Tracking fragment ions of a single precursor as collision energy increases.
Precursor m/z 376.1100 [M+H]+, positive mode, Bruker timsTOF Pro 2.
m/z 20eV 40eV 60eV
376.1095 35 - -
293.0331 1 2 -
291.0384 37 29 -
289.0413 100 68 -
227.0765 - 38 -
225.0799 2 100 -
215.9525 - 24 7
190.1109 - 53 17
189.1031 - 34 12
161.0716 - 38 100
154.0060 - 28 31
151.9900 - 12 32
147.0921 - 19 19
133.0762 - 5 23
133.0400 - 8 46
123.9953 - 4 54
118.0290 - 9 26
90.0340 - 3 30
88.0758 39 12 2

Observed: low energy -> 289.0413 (C11H14ClN2O3S+) base peak; high energy -> 161.0716 (C9H9N2O+) base peak.
{"formula": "C15H22ClN3O4S", "smiles": "CCN(CC)C(=O)c1ccc(NS(=O)(=O)N2CC(OC)C2)cc1Cl"}
